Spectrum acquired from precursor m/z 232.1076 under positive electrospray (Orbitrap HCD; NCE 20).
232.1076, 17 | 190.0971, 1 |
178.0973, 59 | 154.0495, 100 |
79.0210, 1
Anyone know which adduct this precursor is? [M+H-H2O]+
What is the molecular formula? C12H15N3O3
Functional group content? carboxylic acid; pyridine; pyrazole
Please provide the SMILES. C(Cn1c(=O)cc(C)c2c(C)n(C)nc21)C(=O)O
